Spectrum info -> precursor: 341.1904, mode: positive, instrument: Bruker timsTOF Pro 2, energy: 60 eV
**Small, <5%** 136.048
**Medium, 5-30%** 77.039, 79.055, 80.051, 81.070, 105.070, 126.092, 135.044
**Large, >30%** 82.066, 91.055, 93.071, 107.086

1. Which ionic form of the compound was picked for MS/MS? [M+H]+
2. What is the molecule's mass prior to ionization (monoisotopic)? 340.1821
3. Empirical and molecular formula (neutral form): C17H28N2O3S
4. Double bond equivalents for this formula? 5
5. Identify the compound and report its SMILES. CC1(C)C2CCC13CS(=O)(=O)N(CC1CCNC(=O)CC1)C3C2
